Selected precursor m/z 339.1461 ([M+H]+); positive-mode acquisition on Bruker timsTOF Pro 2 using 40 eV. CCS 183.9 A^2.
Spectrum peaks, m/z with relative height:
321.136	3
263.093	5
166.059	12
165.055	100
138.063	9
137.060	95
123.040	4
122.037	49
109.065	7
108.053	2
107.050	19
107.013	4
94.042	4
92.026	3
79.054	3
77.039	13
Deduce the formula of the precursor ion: C18H19N4O3+. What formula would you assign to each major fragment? 165.055 C9H9O3+, 137.060 C8H9O2+, 109.065 C7H9O+, 107.050 C7H7O+, 77.039 C6H5+. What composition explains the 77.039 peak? C6H5+. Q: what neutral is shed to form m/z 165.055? C9H10N4. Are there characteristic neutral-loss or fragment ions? 77.039 = phenyl. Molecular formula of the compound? C18H18N4O3. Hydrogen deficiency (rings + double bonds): 12. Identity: 3,5-dimethoxy-N-[2-(4-methyl-4H-1,2,4-triazol-3-yl)phenyl]benzamide. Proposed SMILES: COc1cc(OC)cc(C(=O)Nc2ccccc2-c2nncn2C)c1.
